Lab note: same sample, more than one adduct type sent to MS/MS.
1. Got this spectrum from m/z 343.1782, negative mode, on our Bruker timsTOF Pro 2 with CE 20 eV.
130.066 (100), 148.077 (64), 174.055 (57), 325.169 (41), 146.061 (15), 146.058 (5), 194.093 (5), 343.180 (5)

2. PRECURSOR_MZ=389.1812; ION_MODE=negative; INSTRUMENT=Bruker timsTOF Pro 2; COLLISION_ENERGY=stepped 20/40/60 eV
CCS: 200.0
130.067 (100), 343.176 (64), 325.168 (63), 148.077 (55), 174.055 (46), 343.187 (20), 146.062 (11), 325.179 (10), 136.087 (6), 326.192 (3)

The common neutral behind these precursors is 344.1855 from 343.1782 as [M-H]-, 344.1830 from 389.1812 as [M+HCOO]-.
What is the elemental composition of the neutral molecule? C18H24N4O3. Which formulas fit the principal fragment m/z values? from the [M-H]- precursor, 325.169 C18H21N4O2-, 174.055 C10H8NO2-, 148.077 C9H10NO-, 146.061 C9H8NO-, 130.066 C9H8N-. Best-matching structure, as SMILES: C1(NC(=O)Nc2c(C)nn(CCOC)c2C)c2ccccc2CC1O.
